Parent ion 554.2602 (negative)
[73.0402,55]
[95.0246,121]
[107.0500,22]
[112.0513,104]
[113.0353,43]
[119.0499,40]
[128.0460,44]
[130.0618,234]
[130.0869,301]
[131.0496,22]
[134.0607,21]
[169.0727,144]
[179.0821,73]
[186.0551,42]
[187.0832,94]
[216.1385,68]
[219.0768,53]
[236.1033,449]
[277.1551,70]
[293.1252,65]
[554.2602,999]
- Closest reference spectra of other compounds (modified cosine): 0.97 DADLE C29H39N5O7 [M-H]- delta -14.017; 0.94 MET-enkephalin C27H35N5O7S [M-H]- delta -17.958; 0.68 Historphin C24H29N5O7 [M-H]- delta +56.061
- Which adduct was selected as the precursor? [M-H]-
- Formula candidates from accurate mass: C18H40F3N7O7S (+2.3 ppm), C28H37N5O7 (-3.3 ppm), C31H41NO6S (+3.6 ppm), C21H43ClN7O6P (-4.7 ppm); 150 CHNOPSFCl formulas within 5 ppm
- Provide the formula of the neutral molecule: C28H37N5O7
- Exercise: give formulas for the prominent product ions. 236.1033 C11H14N3O3-, 169.0727 C6H9N4O2-, 130.0869 C6H12NO2-, 130.0618 C4H8N3O2-, 95.0246 C4H3N2O-
- NP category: Amino acids and Peptides; Small peptides
- Best-matching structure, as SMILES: CC(C)CC(NC(=O)C(Cc1ccccc1)NC(=O)CNC(=O)CNC(=O)C(N)Cc1ccc(O)cc1)C(=O)O
- Compound: Leu-enkephalin
- Taxonomic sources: Mytilus edulis
- Which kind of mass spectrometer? Orbitrap ID-X
- CE: NCE 20/45/60 merged
